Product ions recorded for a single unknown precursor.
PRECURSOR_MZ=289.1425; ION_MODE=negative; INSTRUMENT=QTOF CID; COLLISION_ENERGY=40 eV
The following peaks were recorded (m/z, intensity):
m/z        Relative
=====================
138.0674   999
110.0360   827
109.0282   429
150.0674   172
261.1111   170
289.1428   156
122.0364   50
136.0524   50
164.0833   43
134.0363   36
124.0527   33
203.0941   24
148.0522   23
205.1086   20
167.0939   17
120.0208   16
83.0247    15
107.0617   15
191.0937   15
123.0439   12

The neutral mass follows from [M-H]- as 289.1425 + 1.0073 = 290.1498 Da.
Accurate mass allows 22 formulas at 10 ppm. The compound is C13H18N6O2 (+2.2 ppm, 8 rings plus double bonds).
Candidate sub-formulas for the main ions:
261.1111 C11H13N6O2-, loss of ethylene (C2H4)
164.0833 C8H10N3O-, loss of C5H7N3O
150.0674 C7H8N3O-, loss of C6H9N3O
138.0674 C6H8N3O-, loss of C7H9N3O
136.0524 C6H6N3O-, loss of C7H11N3O
122.0364 C5H4N3O-, loss of C8H13N3O
110.0360 C4H4N3O-, loss of C9H13N3O
Fragment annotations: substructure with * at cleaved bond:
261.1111 *Oc1cc(N2CCC(c3nc(=O)[nH][nH]3)CC2)ncn1
136.0524 *N(*)c1cc(OCC)ncn1
Conclusion: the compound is CCOc1cc(N2CCC(c3nc(=O)[nH][nH]3)CC2)ncn1, formula C13H18N6O2.
